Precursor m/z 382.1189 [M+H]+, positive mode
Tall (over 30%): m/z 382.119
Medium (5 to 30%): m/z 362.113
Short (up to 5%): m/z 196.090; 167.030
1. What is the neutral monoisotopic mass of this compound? 381.1123
2. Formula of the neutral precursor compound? C18H18F3N3OS
3. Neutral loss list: FH (hydrogen fluoride) to 362.113
4. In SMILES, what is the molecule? O=C(Cc1ccc(C(F)(F)F)cc1)N1CC2CN(c3nccs3)CC2C1
5. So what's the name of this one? 1-[5-(1,3-thiazol-2-yl)-octahydropyrrolo[3,4-c]pyrrol-2-yl]-2-[4-(trifluoromethyl)phenyl]ethan-1-one
6. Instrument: Orbitrap ID-X
7. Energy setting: NCE 20%
